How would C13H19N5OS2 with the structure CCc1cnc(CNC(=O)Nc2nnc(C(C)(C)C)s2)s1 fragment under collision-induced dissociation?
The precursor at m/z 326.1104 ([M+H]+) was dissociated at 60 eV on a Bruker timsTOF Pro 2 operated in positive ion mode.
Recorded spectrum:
> 30 %: 127.992 [C3H2N3OS+], 126.038 [C6H8NS+], 99.027, 184.054 [C7H10N3OS+]
5–30 %: 69.009 [C2HN2O+], 85.970, 100.981, 84.986 [C2HN2S+], 169.031 [C6H7N3OS+], 65.039, 141.049 [C6H9N2S+], 97.012 [C5H5S+], 154.007 [C5H4N3OS+], 82.066
CCS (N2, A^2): 181.7
